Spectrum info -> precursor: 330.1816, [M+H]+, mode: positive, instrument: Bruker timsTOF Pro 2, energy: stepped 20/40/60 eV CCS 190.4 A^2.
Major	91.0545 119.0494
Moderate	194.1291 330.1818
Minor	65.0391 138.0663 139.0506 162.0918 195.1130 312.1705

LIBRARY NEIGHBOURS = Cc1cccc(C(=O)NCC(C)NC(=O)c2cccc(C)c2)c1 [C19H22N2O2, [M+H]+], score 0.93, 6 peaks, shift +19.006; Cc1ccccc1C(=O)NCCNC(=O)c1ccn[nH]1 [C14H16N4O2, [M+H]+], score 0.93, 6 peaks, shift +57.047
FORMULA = C18H23N3O3
PRECURSOR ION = C18H24N3O3+
SMILES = C(C)C(C)c1cc(C(=O)NCCNC(=O)c2cccc(C)c2)on1
